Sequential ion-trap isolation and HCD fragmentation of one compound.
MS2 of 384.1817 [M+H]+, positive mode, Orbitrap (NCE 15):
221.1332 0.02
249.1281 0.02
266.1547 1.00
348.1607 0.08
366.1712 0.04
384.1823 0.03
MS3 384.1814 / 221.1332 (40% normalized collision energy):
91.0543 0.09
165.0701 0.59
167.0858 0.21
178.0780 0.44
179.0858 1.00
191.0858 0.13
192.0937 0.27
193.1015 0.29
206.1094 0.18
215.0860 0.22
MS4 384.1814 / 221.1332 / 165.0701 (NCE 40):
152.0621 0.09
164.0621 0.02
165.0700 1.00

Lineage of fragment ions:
C22H26NO5+, minus C5H9NO5 gives C17H17+, minus C4H8 gives C13H9+
{"formula": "C22H25NO5", "smiles": "CC(CC(Cc1ccc(-c2ccccc2)cc1)NC(=O)CCC(=O)O)C(=O)O", "name": "Sacubitrilat"}
